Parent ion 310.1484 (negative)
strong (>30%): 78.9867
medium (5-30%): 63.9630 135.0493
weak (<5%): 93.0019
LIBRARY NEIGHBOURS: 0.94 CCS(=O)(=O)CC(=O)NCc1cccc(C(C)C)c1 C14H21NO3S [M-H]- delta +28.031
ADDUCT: [M-H]-
CANDIDATE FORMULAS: C16H25NO3S (+0.5 ppm), C14H27F2NS2 (+1.2 ppm), C13H23F2NO5 (+4.0 ppm), C12H25NO8 (-7.5 ppm), C15H28Cl2FN (-8.4 ppm); 24 CHNOPSFCl formulas within 10 ppm
FORMULA: C16H25NO3S
FRAGMENTS: 135.0493 C5H11O2S-; 78.9867 CH3O2S-; 63.9630 O2S-
SMILES: Cc1cccc(C(C)(C)NC(=O)CS(=O)(=O)CC(C)C)c1
INSTRUMENT: Bruker timsTOF Pro 2
COLLISION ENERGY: 40 eV
CCS: 177.7
